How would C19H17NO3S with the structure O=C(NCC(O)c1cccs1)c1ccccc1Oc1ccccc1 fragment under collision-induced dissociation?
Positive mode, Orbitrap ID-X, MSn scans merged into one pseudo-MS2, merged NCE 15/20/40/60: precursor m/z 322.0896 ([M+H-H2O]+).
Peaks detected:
abundant (>30%)	197.0596 [C13H9O2+]
less abundant (5-30%)	77.0385 [C6H5+] / 95.0491 [C6H7O+] / 115.0542 / 141.0698 [C11H9+] / 322.0899 [C19H16NO2S+]
low abundance (<5%)	51.0229 / 121.0284 [C7H5O2+] / 168.0570 [C12H8O+] / 169.0648 [C12H9O+]
